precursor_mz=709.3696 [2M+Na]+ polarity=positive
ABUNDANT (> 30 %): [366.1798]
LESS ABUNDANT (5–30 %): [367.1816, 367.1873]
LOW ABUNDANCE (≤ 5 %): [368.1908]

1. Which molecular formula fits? C19H25N3O3
2. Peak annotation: 366.1798 C19H25N3NaO3+
3. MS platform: Bruker timsTOF Pro 2
4. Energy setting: 20 eV
5. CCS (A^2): 261.2
